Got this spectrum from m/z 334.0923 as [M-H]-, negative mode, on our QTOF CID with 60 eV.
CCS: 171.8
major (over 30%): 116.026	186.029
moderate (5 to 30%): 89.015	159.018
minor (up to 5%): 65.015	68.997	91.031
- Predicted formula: C15H12F3N5O
- Notes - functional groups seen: amide; aniline nitrogen; nitrile; pyridine; trifluoromethyl
- Top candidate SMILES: N#Cc1ccc(C(F)(F)F)nc1NCCNC(=O)c1cccnc1
